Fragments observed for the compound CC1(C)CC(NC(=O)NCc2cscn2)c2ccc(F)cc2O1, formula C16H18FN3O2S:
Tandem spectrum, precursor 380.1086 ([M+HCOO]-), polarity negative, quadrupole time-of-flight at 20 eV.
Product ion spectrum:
mz,intensity,formula
113.018,10,C4H5N2S-
177.071,6,
194.098,53,C11H13FNO-
334.103,100,C16H17FN3O2S-
380.108,7,
CCS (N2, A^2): 192.1
